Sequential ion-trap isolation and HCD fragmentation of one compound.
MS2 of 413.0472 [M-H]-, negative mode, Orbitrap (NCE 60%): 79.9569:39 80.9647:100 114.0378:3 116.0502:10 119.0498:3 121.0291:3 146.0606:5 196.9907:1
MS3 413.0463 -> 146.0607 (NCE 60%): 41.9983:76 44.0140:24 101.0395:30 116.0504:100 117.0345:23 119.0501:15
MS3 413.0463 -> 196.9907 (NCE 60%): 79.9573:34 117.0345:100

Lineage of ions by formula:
C16H17N2O7S2- -(C7H9NO6S2)-> C9H8NO-
C16H17N2O7S2- -(C8H12N2O3S)-> C8H5O4S-
Q: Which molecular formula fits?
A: C16H18N2O7S2
Q: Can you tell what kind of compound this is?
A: Amino acids, peptides, and analogues
Q: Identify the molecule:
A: Sulbenicillin
Q: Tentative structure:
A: CC1(C)SC2C(NC(=O)C(c3ccccc3)S(=O)(=O)O)C(=O)N2C1C(=O)O
